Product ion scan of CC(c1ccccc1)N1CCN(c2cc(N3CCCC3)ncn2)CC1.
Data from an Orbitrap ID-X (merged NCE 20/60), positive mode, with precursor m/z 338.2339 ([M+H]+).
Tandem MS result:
79.054 / 0.02 "C6H7+"
105.070 / 0.38 "C8H9+"
149.082 / 0.02 "C7H9N4+"
149.095 / 0.03 "C8H11N3+"
150.090 / 0.04 "C7H10N4+"
163.111 / 0.04
165.114 / 0.02 "C8H13N4+"
177.114 / 0.07 "C9H13N4+"
178.121 / 0.16 "C9H14N4+"
191.129 / 0.27 "C10H15N4+"
205.145 / 0.04 "C11H17N4+"
232.156 / 0.05 "C12H18N5+"
234.172 / 0.18 "C12H20N5+"
338.234 / 1.00 "C20H28N5+"
